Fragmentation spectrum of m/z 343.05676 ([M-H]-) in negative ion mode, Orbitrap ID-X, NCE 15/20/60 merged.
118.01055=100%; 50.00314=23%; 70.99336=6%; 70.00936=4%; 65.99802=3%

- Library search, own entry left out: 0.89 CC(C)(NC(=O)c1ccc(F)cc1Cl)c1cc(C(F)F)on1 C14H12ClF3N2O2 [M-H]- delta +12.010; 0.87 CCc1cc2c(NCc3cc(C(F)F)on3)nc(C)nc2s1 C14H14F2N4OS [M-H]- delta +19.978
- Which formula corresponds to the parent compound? C14H14F2N2O4S
- What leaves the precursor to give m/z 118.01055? C10H11NO3S
- Molecular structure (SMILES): O=S(=O)(NCc1cc(C(F)F)on1)c1ccc2c(c1)CCCO2
